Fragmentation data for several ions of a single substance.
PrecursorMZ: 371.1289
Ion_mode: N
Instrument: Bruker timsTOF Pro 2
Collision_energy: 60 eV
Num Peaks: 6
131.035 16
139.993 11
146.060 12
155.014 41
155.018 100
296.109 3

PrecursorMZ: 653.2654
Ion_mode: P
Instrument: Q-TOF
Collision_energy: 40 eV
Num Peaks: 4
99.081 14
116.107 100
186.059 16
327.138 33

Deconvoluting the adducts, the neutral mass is 326.1307 from 371.1289 as [M+HCOO]-; 326.1291 from 653.2654 as [2M+H]+.
Composition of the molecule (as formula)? C15H22N2O4S
Fragment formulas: from the [M+HCOO]- precursor, 155.018 C7H7O2S-, 139.993 C6H4O2S-
Identified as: 1-[(4-methanesulfonylphenyl)methyl]-3-[1-(oxolan-2-yl)ethyl]urea
Enter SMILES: CC(NC(=O)NCc1ccc(S(C)(=O)=O)cc1)C1CCCO1
